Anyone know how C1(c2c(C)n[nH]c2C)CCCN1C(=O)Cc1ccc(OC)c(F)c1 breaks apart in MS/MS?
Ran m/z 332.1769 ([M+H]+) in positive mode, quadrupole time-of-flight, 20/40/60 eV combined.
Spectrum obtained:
Dominant [>30%]: [332.177 [C18H23FN3O2+]; 70.065 [C4H8N+]; 139.056 [C8H8FO+]]
Intermediate [5-30%]: [149.108 [C9H13N2+]; 236.108 [C13H15FNO2+]]
Minor [<5%]: [109.076 [C6H9N2+]; 77.039 [C6H5+]; 97.077 [C5H9N2+]; 105.034 [C7H5O+]; 93.058 [C6H7N+]; 108.081 [C7H10N+]; 133.076 [C8H9N2+]; 94.065 [C6H8N+]; 166.134 [C9H16N3+]; 68.049 [C4H6N+]; 123.092 [C7H11N2+]; 134.084 [C8H10N2+]]
